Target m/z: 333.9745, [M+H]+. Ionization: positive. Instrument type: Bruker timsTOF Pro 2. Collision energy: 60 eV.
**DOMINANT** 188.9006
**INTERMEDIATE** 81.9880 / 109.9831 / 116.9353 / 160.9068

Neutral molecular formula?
C11H12BrNO4S
In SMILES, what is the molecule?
O=C(O)CC1CN(C(=O)c2sccc2Br)CCO1
